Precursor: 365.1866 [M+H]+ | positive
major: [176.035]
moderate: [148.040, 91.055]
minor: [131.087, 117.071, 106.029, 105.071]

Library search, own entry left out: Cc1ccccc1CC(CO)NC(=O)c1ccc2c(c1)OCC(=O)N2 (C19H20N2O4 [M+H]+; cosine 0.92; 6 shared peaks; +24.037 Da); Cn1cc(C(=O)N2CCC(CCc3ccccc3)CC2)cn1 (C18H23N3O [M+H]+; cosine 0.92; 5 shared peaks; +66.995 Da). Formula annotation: C22H24N2O3. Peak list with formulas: 176.035 C9H6NO3+; 148.040 C8H6NO2+; 91.055 C7H7+. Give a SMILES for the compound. CCC(c1ccccc1)C1CCCN1C(=O)c1ccc2c(c1)NC(=O)CO2. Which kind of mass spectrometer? Bruker timsTOF Pro 2. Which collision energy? 40 eV. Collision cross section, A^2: 188.8.
